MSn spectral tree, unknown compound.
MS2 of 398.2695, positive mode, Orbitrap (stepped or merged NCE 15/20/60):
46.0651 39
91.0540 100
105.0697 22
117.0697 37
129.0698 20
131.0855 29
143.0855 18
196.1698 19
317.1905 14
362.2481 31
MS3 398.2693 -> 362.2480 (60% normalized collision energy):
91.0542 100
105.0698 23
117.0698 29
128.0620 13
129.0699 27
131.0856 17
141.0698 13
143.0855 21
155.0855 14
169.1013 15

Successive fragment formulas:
C25H36NO3+ -(H4O2)-> C25H32NO+
Ion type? [M+H-H2O]+
Identify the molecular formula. C25H37NO4
What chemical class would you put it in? Fatty Acyls / Eicosanoids
Translate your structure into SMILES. CCNC(=O)CCCC=CCC1C(O)CC(O)C1C=CC(O)CCc1ccccc1
Any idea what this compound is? Bimatoprost
